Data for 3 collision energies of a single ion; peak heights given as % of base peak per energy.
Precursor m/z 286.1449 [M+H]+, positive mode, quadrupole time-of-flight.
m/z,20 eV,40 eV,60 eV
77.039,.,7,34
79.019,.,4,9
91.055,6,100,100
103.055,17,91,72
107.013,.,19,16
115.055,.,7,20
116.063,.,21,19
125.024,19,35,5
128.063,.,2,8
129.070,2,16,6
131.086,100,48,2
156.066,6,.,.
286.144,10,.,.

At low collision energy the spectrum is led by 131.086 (C10H11+); at high energy, 91.055 (C7H7+) takes over.
formula	C17H19NO3
smiles	CN(Cc1cc(C(=O)O)co1)CC1(c2ccccc2)CC1
